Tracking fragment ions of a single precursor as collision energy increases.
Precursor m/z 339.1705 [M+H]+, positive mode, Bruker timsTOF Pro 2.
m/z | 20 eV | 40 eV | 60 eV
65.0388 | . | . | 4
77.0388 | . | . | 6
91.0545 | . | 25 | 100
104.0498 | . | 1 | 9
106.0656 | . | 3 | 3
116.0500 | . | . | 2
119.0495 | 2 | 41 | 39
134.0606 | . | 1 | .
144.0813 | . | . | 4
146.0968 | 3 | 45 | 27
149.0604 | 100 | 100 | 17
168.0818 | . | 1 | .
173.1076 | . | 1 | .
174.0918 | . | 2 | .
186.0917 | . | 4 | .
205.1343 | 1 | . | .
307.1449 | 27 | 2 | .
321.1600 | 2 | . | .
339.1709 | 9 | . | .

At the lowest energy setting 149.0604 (C9H9O2+) is the base peak; at the highest, 91.0545 (C7H7+) is.
What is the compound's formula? C20H22N2O3. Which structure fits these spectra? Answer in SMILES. COCc1ccccc1C(=O)NC1CCCN(c2ccccc2)C1=O.
